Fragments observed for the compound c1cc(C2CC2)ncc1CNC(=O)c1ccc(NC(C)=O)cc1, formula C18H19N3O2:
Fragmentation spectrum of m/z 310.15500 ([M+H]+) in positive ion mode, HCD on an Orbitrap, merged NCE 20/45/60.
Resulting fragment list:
mz,intensity,formula
92.04916,2,C6H6N+
117.05706,3,C8H7N+
120.04416,58,C7H6NO+
121.02818,12,
131.07275,4,C9H9N+
132.08063,26,C9H10N+
149.10727,7,C9H13N2+
162.05491,27,C9H8NO2+
292.14481,4,C18H18N3O+
310.15499,100,C18H20N3O2+
